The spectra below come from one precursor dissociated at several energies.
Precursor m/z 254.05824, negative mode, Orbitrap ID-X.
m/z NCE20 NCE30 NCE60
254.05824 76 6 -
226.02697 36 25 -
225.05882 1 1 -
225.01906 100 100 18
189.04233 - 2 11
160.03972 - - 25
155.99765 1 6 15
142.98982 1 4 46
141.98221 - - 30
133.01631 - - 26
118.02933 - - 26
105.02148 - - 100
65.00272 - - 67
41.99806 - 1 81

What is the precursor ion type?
[M-H]-
Top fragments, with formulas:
226.02697 C10H9ClNO3-, 225.01906 C10H8ClNO3-, 189.04233 C10H7NO3-, 160.03972 C9H6NO2-, 155.99765 C7H5ClO2-, 142.98982 C6H4ClO2-, 141.98221 C6H3ClO2-, 133.01631 C7H3NO2-
Which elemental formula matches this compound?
C12H14ClNO3
Top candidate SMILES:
CCOc1cc(C(=O)NC2CC2)cc(Cl)c1O
